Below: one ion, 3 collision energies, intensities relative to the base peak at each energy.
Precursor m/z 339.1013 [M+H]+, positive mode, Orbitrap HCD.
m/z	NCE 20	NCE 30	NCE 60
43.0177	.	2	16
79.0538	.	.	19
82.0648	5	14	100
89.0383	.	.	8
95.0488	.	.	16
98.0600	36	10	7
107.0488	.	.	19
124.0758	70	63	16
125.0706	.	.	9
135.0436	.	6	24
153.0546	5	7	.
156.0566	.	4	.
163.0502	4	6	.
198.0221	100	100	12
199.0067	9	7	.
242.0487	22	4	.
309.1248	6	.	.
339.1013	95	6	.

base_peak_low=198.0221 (C8H8NO3S+); base_peak_high=82.0648 (C5H8N+)
Which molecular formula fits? C15H18N2O5S
Give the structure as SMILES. Cc1cc(C(=O)O)ccc1S(=O)(=O)NC(C)c1c(C)noc1C
